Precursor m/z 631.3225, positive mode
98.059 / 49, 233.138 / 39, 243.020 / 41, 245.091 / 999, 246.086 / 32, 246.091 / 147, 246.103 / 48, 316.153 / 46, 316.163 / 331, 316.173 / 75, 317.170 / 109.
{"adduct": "[2M+H]+", "neutral_mass": "315.1583", "formula": "C17H21N3O3", "fragments": "246.086 C12H12N3O3+; 245.091 C13H13N2O3+; 98.059 C5H8NO+", "smiles": "COc1ccc(C(=O)N2CCCC2)cc1NCc1cc(C)on1", "instrument": "Bruker timsTOF Pro 2", "collision_energy": "40 eV", "ccs": "244.7"}
